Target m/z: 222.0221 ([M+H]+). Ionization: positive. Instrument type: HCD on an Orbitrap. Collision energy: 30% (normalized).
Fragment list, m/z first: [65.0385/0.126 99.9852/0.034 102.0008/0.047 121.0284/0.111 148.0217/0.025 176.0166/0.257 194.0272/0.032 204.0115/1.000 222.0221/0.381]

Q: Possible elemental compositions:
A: C8HF2N5O (-0.4 ppm), C10H7NO3S (+0.7 ppm), C5H10F3NOS2 (-3.5 ppm), C10H5ClFN3 (-3.5 ppm), C7H8FNO4S (-4.4 ppm); 7 CHNOPSFCl formulas within 5 ppm
Q: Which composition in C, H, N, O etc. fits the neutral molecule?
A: C10H7NO3S
Q: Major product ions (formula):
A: 204.0115 C10H6NO2S+; 176.0166 C9H6NOS+; 121.0284 C7H5O2+; 102.0008 C3H4NOS+; 65.0385 C5H5+
Q: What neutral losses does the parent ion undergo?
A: H2O (water) to 204.0115; CH2O2 (formic acid (or H2O + CO)) to 176.0166
Q: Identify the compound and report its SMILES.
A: O=C(O)c1cccc(Oc2nccs2)c1
